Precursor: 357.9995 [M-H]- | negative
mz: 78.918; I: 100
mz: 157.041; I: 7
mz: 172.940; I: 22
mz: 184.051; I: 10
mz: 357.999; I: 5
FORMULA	C16H11BrFN3O
FRAGMENTS	184.051 C10H6N3O-; 172.940 C6H3BrF-; 78.918 Br-
DIAGNOSTIC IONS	78.918 = bromide
RDBE	12
SMILES	O=C(Nc1cnn(-c2ccccc2)c1)c1c(F)cccc1Br
NAME	2-bromo-6-fluoro-N-(1-phenyl-1H-pyrazol-4-yl)benzamide
INSTRUMENT	Bruker timsTOF Pro 2
COLLISION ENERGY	20/40/60 eV combined
CCS	197.6
